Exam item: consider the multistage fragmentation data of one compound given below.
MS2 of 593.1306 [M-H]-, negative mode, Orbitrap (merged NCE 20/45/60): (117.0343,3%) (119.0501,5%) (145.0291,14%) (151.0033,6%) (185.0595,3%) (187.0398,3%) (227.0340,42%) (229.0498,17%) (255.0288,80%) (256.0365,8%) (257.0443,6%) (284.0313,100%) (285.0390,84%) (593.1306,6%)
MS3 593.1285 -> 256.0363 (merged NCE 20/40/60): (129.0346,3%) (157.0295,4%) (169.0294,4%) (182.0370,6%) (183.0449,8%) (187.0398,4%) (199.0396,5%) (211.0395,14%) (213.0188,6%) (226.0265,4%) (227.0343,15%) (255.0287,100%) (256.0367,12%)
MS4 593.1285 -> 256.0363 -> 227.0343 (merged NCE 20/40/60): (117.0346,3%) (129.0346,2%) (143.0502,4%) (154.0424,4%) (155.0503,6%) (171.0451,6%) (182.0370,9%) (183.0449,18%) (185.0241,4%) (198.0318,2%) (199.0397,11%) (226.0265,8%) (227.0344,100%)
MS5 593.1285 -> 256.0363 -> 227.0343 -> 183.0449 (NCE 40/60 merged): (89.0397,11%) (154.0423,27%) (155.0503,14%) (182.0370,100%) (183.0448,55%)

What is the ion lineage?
C30H25O13- -(C16H17O8)-> C14H8O5- -(CHO)-> C13H7O4- -(CO2)-> C12H7O2-
Suggest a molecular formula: C30H26O13. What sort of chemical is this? Flavonoids / Flavonoid glycosides. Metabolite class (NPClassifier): Shikimates and Phenylpropanoids / Flavonoids. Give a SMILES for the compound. O=C(C=Cc1ccc(O)cc1)OCC1OC(Oc2c(-c3ccc(O)cc3)oc3cc(O)cc(O)c3c2=O)C(O)C(O)C1O. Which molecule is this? Tiliroside.
